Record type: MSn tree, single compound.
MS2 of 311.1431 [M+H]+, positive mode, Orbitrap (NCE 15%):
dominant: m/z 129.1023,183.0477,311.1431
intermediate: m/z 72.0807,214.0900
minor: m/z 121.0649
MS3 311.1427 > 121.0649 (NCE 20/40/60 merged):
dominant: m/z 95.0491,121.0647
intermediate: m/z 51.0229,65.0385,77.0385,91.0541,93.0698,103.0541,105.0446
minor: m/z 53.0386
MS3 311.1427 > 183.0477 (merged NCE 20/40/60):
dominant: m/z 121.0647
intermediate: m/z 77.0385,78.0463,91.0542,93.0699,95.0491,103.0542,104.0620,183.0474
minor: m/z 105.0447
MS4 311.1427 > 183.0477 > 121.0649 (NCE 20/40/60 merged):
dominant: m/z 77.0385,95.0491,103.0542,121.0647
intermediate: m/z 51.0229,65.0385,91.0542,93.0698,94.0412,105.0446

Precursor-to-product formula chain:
C15H23N2O3S+ -(C6H12N2O)-> C9H11O2S+ -(CH2OS)-> C8H9O+
{"formula": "C15H22N2O3S", "smiles": "CC(c1ccc(S(C)(=O)=O)cc1)N(C)C(=O)NC1CCC1"}
